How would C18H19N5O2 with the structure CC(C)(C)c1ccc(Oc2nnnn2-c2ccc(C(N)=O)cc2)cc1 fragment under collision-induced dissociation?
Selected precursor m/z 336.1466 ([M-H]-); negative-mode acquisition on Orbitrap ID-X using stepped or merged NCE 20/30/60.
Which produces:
pic 41.9979 intensité 100
pic 116.0370 intensité 55
pic 119.0241 intensité 14
pic 133.0397 intensité 12
pic 159.0425 intensité 22
pic 176.0451 intensité 16
pic 249.1007 intensité 16
pic 265.1333 intensité 9
pic 292.1069 intensité 24
pic 308.1381 intensité 26
pic 336.1442 intensité 52
